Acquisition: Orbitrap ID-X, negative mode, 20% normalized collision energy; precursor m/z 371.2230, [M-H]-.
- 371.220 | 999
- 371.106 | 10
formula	C23H32O4
precursor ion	C23H31O4-
